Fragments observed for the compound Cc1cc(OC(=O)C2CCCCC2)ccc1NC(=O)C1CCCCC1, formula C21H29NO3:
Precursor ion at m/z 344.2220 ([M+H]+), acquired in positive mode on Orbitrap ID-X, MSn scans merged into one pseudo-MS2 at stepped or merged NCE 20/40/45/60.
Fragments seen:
# +++ >30%
55.054 [C4H7+]	83.085 [C6H11+]	234.149 [C14H20NO2+]	344.222 [C21H30NO3+]
# ++ 5-30%
109.052 [C6H7NO+]	124.075 [C7H10NO+]	248.128 [C14H18NO3+]
# + <5%
79.054 [C6H7+]	80.049 [C5H6N+]	107.049 [C7H7O+]
